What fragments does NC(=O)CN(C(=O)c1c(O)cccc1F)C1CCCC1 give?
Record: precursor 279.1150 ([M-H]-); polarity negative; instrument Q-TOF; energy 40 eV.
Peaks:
91.019	10	C6H3O-
111.025	100	C6H4FO-
116.014	6
135.008	8
136.020	49	C7H3FNO-
142.087	6
147.032	32	C8H5NO2-
148.040	11	C8H6NO2-
149.028	8	C8H4FNO-
154.030	11	C7H5FNO2-
190.038	6	C9H6N2O3-
192.034	4	C9H5FN2O2-
Ion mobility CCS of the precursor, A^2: 160.4
